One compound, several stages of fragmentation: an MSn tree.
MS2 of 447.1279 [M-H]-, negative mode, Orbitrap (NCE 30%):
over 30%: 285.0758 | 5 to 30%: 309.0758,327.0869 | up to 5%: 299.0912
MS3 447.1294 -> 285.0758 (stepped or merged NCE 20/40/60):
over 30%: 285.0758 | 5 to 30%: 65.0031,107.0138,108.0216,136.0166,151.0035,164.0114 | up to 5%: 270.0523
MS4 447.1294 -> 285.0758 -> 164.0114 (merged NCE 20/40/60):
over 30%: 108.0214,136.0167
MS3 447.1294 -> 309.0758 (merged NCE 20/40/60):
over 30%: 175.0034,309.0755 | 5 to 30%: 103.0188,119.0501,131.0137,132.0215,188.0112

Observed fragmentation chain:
C22H23O10- -(C6H10O5)-> C16H13O5- -(C8H9O)-> C8H4O4-
C22H23O10- -(C4H10O5)-> C18H13O5-
Q: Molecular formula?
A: C22H24O10
Q: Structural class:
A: Flavonoids / Flavonoid glycosides
Q: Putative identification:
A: Isosakuranin
Q: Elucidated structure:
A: COc1ccc(C2CC(=O)c3c(O)cc(OC4OC(CO)C(O)C(O)C4O)cc3O2)cc1
Q: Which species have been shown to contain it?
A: Prunus verecunda, Prunus leveilleana and others
